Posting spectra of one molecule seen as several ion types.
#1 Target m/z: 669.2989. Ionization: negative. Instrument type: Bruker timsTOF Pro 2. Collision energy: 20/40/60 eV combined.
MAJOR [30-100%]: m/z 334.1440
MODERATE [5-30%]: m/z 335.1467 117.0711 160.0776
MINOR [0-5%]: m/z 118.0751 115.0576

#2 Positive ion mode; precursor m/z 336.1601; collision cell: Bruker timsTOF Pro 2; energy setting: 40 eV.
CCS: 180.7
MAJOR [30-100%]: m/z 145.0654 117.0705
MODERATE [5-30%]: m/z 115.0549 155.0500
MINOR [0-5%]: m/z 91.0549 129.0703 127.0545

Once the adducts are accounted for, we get 335.1531 from 669.2989 as [2M-H]-; 335.1528 from 336.1601 as [M+H]+.
FORMULA: C21H21NO3
FRAGMENTS: from the [M+H]+ precursor, 155.0500 C11H7O+; 145.0654 C10H9O+; 117.0705 C9H9+; 115.0549 C9H7+; 91.0549 C7H7+
NAME: rac-(3R,4R)-1-(2,3-dihydro-1H-indene-4-carbonyl)-4-phenylpyrrolidine-3-carboxylic acid
SMILES: O=C(O)C1CN(C(=O)c2cccc3c2CCC3)CC1c1ccccc1
